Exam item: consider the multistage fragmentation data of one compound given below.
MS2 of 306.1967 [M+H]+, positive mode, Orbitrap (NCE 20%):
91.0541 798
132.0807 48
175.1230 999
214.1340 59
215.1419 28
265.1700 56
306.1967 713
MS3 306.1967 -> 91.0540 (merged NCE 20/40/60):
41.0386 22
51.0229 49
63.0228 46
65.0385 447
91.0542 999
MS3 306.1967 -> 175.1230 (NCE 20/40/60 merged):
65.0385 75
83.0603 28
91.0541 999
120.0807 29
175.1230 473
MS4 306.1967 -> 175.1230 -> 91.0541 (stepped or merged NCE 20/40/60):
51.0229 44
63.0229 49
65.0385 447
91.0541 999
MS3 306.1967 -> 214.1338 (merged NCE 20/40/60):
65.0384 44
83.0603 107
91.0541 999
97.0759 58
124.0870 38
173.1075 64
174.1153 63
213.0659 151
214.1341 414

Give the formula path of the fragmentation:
C20H24N3+ -(C13H17N3)-> C7H7+
C20H24N3+ -(C9H9N)-> C11H15N2+ -(C4H8N2)-> C7H7+
C20H24N3+ -(C7H8)-> C13H16N3+
FORMULA	C20H23N3
SMILES	N#CCC1CN(Cc2ccccc2)CCN1Cc1ccccc1
